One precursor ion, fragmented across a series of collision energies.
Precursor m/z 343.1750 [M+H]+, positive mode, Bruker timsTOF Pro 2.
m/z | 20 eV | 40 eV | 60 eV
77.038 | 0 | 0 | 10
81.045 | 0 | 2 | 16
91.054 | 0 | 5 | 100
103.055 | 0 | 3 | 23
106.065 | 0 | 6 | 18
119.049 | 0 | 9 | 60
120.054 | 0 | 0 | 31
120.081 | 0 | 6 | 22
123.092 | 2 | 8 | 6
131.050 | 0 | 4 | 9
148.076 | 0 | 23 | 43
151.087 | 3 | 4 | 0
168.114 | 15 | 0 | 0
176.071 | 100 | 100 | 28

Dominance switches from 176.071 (C10H10NO2+) to 91.054 (C7H7+) across the collision energy range.
Q: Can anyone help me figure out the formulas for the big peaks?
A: 176.071 C10H10NO2+, 168.114 C8H14N3O+, 148.076 C9H10NO+, 120.081 C8H10N+, 120.054 C6H6N3+, 119.049 C8H7O+, 106.065 C7H8N+, 103.055 C8H7+
Q: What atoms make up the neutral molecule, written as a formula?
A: C18H22N4O3
Q: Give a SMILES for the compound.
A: CC(NC(=O)Cc1ccn(C(C)C)n1)c1ccc2c(c1)NC(=O)CO2
